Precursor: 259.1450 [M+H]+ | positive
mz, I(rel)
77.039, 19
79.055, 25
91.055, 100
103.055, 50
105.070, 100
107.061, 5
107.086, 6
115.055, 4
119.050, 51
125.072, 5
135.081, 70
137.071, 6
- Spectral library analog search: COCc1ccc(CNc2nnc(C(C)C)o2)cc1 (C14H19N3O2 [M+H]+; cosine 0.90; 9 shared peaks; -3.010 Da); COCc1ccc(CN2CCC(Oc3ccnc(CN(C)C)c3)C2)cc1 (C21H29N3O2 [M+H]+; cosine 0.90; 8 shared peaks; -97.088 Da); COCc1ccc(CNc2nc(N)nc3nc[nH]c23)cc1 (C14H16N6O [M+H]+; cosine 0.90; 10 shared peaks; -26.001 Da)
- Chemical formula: C15H18N2O2
- Exercise: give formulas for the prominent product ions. 135.081 C9H11O+; 119.050 C8H7O+; 105.070 C8H9+; 103.055 C8H7+; 91.055 C7H7+
- Which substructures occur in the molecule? alcohol; methoxy; benzene ring; pyridine
- Proposed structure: COCc1ccc(CNc2ccc(CO)cn2)cc1
- Identify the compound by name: [6-({[4-(methoxymethyl)phenyl]methyl}amino)pyridin-3-yl]methanol
- Instrument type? Bruker timsTOF Pro 2
- Which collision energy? 40 eV
- CCS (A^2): 164.4
